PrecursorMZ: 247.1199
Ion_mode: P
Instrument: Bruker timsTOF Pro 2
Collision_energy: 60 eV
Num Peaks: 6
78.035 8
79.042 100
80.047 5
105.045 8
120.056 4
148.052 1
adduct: [M+H]+
neutral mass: 246.1117
precursor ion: C12H15N4O2+
fragments: 120.056 C6H6N3+, 79.042 C5H5N+, 78.035 C5H4N+
formula: C12H14N4O2
rdbe: 8
groups: amide; pyridine
smiles: CC(=O)NC(C)(C)c1noc(-c2ccncc2)n1
